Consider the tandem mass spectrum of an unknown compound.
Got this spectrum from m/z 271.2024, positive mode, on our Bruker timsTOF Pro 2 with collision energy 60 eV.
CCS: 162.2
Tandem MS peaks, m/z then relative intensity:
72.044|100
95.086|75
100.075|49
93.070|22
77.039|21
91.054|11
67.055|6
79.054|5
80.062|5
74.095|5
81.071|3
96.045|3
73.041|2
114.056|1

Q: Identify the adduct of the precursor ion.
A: [M+H]+
Q: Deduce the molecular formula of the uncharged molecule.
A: C14H26N2O3
Q: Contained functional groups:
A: ester, methoxy, urea
Q: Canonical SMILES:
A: CCN(CC)C(=O)NC1CCCCCC1C(=O)OC
